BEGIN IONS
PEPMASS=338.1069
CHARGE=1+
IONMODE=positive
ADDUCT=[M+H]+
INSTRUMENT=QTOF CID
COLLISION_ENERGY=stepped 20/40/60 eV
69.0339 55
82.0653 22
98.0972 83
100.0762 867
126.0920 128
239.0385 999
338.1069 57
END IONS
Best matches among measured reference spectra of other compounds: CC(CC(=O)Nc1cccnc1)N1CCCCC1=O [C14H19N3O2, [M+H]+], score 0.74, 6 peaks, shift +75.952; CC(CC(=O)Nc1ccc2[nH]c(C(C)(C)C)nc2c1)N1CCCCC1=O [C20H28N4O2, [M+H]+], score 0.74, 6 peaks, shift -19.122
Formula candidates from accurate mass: C16H17ClFN3O2 (+0.9 ppm), C10H18F3NO8 (+3.5 ppm), C15H20N3O2PS (-5.2 ppm), C12H13ClFN9 (+8.8 ppm); 71 CHNOPSFCl formulas within 10 ppm
Elemental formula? C16H17ClFN3O2
Calc. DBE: 9
What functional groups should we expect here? lactam, benzene ring, aryl fluoride, aryl chloride
Give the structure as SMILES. CC(Cc1nc(-c2ccc(F)cc2Cl)no1)N1CCCCC1=O
Give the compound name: 1-{1-[3-(2-chloro-4-fluorophenyl)-1,2,4-oxadiazol-5-yl]propan-2-yl}piperidin-2-one
